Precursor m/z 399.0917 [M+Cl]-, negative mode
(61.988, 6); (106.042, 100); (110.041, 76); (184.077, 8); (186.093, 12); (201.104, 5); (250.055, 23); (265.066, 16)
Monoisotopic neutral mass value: 364.1223
Formulas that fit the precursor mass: C21H17FN2O3 (-0.1 ppm), C11H23F3N4O2S2 (+2.3 ppm), C18H18F2N2O4 (-3.2 ppm), C16H21ClN6S (-3.8 ppm); 56 CHNOPSFCl formulas within 5 ppm
Elemental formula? C21H17FN2O3
Label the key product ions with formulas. 186.093 C12H12NO-; 184.077 C12H10NO-; 110.041 C6H5FN-
Instrument: Orbitrap ID-X
Collision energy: 60% (normalized)
